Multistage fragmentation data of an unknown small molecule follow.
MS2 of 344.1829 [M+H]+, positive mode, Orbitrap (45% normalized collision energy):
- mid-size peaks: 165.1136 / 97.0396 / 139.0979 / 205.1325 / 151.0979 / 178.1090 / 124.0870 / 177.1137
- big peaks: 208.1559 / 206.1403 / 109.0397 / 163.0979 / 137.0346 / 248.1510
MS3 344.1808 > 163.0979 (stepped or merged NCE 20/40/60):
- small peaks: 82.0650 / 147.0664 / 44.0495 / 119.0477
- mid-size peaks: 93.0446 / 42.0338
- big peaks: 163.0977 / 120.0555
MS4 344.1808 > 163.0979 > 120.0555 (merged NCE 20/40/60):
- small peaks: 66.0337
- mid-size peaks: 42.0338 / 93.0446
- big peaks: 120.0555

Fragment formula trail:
C16H22N7O2+ -(C8H11N3O2)-> C8H11N4+ -(C2H5N)-> C6H6N3+
{"formula": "C16H21N7O2", "smiles": "CN(C)c1ccc(N2CCN(C(=O)COc3ncccn3)CC2)nn1"}
